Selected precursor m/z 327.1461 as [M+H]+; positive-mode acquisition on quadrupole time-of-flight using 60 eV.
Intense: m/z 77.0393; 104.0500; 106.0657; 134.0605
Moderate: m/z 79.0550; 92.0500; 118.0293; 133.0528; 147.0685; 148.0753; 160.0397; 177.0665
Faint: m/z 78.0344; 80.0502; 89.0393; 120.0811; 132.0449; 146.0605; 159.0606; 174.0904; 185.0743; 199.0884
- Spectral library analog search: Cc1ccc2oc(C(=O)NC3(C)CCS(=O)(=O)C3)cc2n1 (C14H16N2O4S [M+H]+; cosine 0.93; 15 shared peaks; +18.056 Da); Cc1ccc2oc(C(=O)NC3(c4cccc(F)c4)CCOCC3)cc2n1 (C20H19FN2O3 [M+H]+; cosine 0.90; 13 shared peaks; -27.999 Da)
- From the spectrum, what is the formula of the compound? C17H18N4O3
- Detected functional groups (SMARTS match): amide; pyridine; furan
- Structure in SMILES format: c12cc(C(=O)NC(C)(c3noc(C)n3)C3CC3)oc1ccc(C)n2
